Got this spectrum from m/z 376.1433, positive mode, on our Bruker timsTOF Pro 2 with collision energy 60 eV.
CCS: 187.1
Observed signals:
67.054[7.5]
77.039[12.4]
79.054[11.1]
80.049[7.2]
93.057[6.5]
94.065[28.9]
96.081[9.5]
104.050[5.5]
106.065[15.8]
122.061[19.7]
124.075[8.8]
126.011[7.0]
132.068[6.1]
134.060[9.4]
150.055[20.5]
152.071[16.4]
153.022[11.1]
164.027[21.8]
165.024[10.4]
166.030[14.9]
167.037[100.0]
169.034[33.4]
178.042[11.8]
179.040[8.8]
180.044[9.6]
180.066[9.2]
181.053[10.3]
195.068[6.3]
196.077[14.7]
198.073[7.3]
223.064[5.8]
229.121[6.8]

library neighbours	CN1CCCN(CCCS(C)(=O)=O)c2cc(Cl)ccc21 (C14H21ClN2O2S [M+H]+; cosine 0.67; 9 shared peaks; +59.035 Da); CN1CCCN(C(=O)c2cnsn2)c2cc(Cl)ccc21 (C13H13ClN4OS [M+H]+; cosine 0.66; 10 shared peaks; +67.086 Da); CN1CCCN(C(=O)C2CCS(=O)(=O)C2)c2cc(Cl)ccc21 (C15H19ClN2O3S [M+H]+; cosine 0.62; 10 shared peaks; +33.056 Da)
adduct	[M+H]+
formula	C19H22ClN3O3
fragments	167.037 C8H8ClN2+, 164.027 C9H7ClN+, 94.065 C6H8N+
name	7-chloro-1-methyl-5-[2-(oxan-4-yl)-1,3-oxazole-4-carbonyl]-2,3,4,5-tetrahydro-1H-1,5-benzodiazepine
smiles	CN1CCCN(C(=O)c2coc(C3CCOCC3)n2)c2cc(Cl)ccc21
